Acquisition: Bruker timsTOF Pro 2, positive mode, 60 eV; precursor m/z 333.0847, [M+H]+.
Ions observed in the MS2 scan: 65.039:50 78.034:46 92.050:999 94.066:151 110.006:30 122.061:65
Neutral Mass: 332.0766
Precursor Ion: C15H17N4OS2+
Formula: C15H16N4OS2
Smiles: CCn1c(SCc2cccnc2OC)nnc1-c1cccs1
